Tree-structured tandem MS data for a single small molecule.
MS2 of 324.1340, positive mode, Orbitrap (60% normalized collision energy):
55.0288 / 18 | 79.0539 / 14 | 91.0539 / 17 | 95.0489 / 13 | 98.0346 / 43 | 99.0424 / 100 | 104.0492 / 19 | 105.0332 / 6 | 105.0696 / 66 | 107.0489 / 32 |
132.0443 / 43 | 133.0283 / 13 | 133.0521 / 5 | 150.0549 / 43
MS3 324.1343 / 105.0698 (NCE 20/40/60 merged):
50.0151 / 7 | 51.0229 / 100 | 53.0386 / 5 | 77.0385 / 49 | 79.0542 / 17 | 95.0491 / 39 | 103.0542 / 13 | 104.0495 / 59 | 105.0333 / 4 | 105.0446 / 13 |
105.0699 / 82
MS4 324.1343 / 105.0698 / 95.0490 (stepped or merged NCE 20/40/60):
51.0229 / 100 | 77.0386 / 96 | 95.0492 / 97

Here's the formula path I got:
C18H18N3O3+, minus C10H9N3O3 gives C8H9+
Q: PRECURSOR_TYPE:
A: [M+H]+
Q: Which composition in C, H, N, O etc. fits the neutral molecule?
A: C18H17N3O3
Q: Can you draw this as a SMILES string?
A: O=C(CCc1ccccc1)Nc1nnc(COc2ccccc2)o1
